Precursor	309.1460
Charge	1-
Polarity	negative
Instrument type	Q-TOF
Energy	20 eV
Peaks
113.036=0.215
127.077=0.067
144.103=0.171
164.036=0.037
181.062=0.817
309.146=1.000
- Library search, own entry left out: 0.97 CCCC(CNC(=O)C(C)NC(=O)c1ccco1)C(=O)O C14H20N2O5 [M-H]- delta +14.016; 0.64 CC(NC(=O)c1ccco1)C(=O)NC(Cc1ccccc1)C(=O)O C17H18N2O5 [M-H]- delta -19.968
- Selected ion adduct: [M-H]-
- Candidate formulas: C15H22N2O5 (+1.3 ppm), C8H20ClFN10 (-3.9 ppm), C16H23FN2OS (+5.7 ppm); 30 CHNOPSFCl formulas within 10 ppm
- Predicted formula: C15H22N2O5
- Annotate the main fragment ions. 181.062 C8H9N2O3-, 144.103 C7H14NO2-, 113.036 C4H5N2O2-
- Which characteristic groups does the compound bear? carboxylic acid; amide; furan
- Compound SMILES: CC(C)CC(CNC(=O)C(C)NC(=O)c1ccco1)C(=O)O
